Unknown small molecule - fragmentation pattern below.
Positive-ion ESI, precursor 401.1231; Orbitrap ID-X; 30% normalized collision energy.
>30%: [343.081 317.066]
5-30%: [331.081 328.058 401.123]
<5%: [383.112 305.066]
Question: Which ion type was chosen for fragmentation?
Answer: [M+H]+
Question: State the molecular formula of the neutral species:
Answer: C21H20O8
Question: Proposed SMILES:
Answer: COc1c2c(c(O)c3c(=O)c4c(OC)c(O)ccc4oc13)C1CCCC(C)(O2)O1
